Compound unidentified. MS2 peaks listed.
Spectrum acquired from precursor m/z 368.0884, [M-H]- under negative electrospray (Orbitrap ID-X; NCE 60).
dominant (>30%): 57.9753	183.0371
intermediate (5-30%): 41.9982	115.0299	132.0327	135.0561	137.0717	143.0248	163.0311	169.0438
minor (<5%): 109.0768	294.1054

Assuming [M-H]-, subtracting the adduct gives 368.0884 + 1.0073 = 369.0957 Da for the neutral.
61 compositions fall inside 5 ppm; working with C16H17F2N3O3S (-0.5 ppm; RDBE 9).
Peak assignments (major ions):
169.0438 C7H9N2OS-, loss of C9H7F2NO2
137.0717 C7H9N2O-, loss of C9H7F2NO2S
135.0561 C7H7N2O-, loss of C9H9F2NO2S
57.9753 CNS-, loss of C15H16F2N2O3
41.9982 CNO-, loss of C15H16F2N2O2S; cyanate
Product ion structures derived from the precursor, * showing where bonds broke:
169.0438 *Sc1nc(CCC)cc(=O)[nH]1
137.0717 *c1nc(CCC)cc(=O)[nH]1
135.0561 *c1nc(CCC)cc(=O)[nH]1
This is MMP-9-IN-1 (C16H17F2N3O3S): CCCc1cc(=O)[nH]c(SCC(=O)Nc2ccc(OC(F)F)cc2)n1
Which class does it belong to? Benzene and substituted derivatives / Anilides
